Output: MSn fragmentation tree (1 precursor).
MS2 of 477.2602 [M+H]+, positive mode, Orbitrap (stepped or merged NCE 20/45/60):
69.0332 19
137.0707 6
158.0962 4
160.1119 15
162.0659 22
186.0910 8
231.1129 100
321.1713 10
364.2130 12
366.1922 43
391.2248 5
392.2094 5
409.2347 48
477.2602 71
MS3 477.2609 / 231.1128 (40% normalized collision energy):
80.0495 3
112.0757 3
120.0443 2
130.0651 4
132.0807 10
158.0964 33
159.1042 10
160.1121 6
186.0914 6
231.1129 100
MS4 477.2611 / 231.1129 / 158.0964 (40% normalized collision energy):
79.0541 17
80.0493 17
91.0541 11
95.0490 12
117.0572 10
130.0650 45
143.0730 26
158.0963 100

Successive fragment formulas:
C26H33N6O3+, minus C13H18N4O gives C13H15N2O2+, minus C2H3NO2 gives C11H12N+
FORMULA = C26H32N6O3
SMILES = NC(=O)C1CCCN(c2ccc(C(=O)Nc3ccc(N4CCN(C(=O)C5CC5)CC4)nc3)cc2)C1
